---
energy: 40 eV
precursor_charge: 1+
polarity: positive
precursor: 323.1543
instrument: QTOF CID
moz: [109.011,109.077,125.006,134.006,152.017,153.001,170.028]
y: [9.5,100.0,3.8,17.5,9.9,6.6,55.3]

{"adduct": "[M+H]+", "formula": "C15H22N4O2S", "smiles": "Cc1n[nH]c(C)c1CNCc1ccccc1S(=O)(=O)N(C)C"}
